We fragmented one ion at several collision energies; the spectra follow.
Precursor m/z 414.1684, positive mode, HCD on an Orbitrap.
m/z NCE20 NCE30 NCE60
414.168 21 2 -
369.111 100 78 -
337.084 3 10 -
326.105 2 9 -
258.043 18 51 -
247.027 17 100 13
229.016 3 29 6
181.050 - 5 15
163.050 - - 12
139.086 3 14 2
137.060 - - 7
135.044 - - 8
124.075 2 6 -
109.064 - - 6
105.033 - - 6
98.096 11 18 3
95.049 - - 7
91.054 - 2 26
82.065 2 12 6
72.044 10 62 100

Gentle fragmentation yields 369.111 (C16H21N2O6S+) as the main ion, while stronger fragmentation makes 72.044 (C3H6NO+) the main ion.
Ion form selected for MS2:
[M+H]+
Top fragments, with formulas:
369.111 C16H21N2O6S+; 337.084 C15H17N2O5S+; 258.043 C10H12NO5S+; 229.016 C9H9O5S+; 139.086 C7H11N2O+; 98.096 C6H12N+; 91.054 C7H7+; 82.065 C5H8N+
Formula:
C18H27N3O6S
Write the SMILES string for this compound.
COC(=O)c1ccc(OC)c(S(=O)(=O)NCC2CCN(C(=O)N(C)C)CC2)c1
